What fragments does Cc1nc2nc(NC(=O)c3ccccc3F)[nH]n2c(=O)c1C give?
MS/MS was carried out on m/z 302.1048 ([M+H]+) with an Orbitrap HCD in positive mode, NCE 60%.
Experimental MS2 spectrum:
(80.0491, 2)
(113.0394, 6)
(123.0238, 100) C7H4FO+
(123.0346, 16)
